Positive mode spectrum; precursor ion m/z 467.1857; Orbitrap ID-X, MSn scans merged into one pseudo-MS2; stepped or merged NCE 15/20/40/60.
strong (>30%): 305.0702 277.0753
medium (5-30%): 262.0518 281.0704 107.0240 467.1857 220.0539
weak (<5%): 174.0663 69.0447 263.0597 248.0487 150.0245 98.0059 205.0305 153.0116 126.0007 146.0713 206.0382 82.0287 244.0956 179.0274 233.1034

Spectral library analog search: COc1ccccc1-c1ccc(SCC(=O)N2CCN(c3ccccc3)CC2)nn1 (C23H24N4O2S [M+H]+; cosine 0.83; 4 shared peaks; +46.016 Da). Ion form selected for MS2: [M+H]+. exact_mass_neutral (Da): 466.1787. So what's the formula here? C23H26N6O3S. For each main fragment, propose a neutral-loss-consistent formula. 305.0702 C13H13N4O3S+, 277.0753 C12H13N4O2S+, 263.0597 C11H11N4O2S+. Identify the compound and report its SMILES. Cn1c(=O)c2c(SCC(=O)N3CCN(c4ccccc4)CC3)nc(C3CC3)nc2n(C)c1=O.
